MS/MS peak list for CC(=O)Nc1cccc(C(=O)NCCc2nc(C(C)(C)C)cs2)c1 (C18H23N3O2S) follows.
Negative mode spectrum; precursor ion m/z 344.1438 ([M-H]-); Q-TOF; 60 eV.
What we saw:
* {92.052, 5} (C6H6N-)
* {96.999, 100} (C4H3NS-)
* {98.020, 6}
* {112.023, 5} (C5H6NS-)
* {113.043, 15}
* {135.056, 7} (C7H7N2O-)
* {145.041, 5} (C8H5N2O-)
* {147.055, 20} (C8H7N2O-)
* {147.061, 4}
* {154.069, 31} (C8H12NS-)
* {154.074, 14}
* {189.070, 5}
